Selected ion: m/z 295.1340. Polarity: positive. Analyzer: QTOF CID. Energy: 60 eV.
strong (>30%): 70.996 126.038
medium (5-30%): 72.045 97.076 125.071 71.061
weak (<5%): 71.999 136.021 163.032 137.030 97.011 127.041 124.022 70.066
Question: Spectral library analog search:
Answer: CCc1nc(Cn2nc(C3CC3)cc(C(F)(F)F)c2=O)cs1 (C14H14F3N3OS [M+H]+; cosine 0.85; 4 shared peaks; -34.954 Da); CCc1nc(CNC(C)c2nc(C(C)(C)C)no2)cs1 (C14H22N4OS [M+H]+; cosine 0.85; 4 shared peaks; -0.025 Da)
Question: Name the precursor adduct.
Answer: [M+H]+
Question: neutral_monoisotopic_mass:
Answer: 294.1263
Question: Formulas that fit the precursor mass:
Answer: C12H24ClN2O2P (+1.1 ppm), C12H18N6OS (+1.5 ppm), C19H18O3 (+3.8 ppm), C14H18F4O2 (+8.3 ppm); 30 CHNOPSFCl formulas within 10 ppm
Question: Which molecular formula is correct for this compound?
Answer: C12H18N6OS
Question: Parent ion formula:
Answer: C12H19N6OS+
Question: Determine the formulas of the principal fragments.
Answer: 126.038 C6H8NS+, 72.045 C3H6NO+, 71.061 C3H7N2+
Question: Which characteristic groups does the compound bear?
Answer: urea; thiazole
Question: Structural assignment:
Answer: CCc1nc(Cn2cc(CNC(=O)N(C)C)nn2)cs1
Question: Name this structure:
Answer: 1-({1-[(2-ethyl-1,3-thiazol-4-yl)methyl]-1H-1,2,3-triazol-4-yl}methyl)-3,3-dimethylurea
